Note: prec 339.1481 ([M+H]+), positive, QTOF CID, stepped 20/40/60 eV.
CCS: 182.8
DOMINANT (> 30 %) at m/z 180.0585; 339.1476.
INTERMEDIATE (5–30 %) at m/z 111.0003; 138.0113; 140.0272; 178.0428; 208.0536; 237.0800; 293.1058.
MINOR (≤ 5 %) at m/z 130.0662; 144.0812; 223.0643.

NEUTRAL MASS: 338.1397
FRAGMENTS: 293.1058 C15H18ClN2O2+; 180.0585 C10H11ClN+; 138.0113 C7H5ClN+
FORMULA: C17H23ClN2O3
SMILES: CCOC(=O)C(C)CNC(=O)C1CCN(c2ccccc2Cl)C1
